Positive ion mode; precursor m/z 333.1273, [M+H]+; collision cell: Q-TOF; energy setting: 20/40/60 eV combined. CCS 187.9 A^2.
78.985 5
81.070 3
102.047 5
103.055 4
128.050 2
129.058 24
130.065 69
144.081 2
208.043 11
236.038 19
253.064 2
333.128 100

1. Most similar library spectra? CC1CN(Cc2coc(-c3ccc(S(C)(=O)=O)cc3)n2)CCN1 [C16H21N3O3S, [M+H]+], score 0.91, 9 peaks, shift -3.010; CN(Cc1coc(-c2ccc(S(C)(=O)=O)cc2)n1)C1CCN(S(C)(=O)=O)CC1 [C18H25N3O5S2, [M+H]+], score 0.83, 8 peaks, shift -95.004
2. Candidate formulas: C17H20N2O3S (+1.7 ppm), C13H26ClFO4S (-7.3 ppm), C9H17ClN10O2 (-7.3 ppm), C10H21FN2O9 (-9.3 ppm); 73 CHNOPSFCl formulas within 10 ppm
3. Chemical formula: C17H20N2O3S
4. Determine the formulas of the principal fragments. 236.038 C11H10NO3S+, 208.043 C10H10NO2S+, 130.065 C9H8N+, 129.058 C9H7N+, 78.985 CH3O2S+
5. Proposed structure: CS(=O)(=O)c1ccc(-c2nc(CN3C4CCC3CC4)co2)cc1
6. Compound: 7-{[2-(4-methanesulfonylphenyl)-1,3-oxazol-4-yl]methyl}-7-azabicyclo[2.2.1]heptane
